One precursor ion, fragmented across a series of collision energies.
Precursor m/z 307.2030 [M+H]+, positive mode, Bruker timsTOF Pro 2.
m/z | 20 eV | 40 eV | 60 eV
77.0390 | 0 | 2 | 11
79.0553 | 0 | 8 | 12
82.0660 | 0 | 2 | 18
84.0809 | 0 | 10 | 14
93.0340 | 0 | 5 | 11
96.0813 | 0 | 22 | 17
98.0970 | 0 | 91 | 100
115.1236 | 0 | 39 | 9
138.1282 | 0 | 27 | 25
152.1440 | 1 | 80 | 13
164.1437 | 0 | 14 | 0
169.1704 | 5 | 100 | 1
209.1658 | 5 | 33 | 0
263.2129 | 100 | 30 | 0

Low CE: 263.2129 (C16H27N2O+) most intense. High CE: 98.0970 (C6H12N+) most intense.
Q: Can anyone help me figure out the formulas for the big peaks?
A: 263.2129 C16H27N2O+; 209.1658 C12H21N2O+; 169.1704 C10H21N2+; 164.1437 C11H18N+; 152.1440 C10H18N+; 138.1282 C9H16N+; 115.1236 C6H15N2+; 98.0970 C6H12N+
Q: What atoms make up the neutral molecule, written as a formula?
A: C17H26N2O3
Q: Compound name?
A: 1-({[1-(cyclopropylmethyl)piperidin-3-yl]methyl}carbamoyl)cyclopent-3-ene-1-carboxylic acid
Q: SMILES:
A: O=C(O)C1(C(=O)NCC2CCCN(CC3CC3)C2)CC=CC1
